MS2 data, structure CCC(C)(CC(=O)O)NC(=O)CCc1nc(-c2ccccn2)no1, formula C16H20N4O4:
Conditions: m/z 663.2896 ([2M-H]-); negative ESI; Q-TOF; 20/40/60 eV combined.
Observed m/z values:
130.088 ... 0.05; 174.069 ... 0.04; 217.075 ... 0.03; 331.141 ... 1.00.
Collision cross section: 245.6
